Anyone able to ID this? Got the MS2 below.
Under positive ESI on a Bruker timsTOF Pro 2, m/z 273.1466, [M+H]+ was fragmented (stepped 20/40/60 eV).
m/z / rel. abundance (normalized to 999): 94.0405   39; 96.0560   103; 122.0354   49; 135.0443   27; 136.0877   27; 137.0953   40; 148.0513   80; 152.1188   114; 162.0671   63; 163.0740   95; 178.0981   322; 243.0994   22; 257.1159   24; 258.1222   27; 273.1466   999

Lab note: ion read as [M+H]+, so M = 273.1466 - 1.0073 = 272.1393 Da.
The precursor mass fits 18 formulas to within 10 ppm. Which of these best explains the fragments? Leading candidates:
C10H17FN6O2 -1.4 ppm, 86%
C15H19F3O +1.9 ppm, 93%
C13H16N6O +2.8 ppm, 100%
C11H21N4O2P -3.3 ppm, 86%
C17H20O3 -7.1 ppm, 86%
Fragment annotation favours C13H16N6O, with a +2.8 ppm error and RDBE of 9.
Peak-by-peak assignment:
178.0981 C9H12N3O+, loss of C4H5N3
162.0671 C8H8N3O+, loss of C5H9N3
152.1188 C8H14N3+, loss of C5H3N3O
122.0354 C5H4N3O+, loss of C8H13N3
96.0560 C4H6N3+, loss of C9H11N3O
94.0405 C4H4N3+, loss of C9H13N3O
Note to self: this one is CC(C)(C)c1ncc(NC(=O)c2nccnc2N)cn1, C13H16N6O.
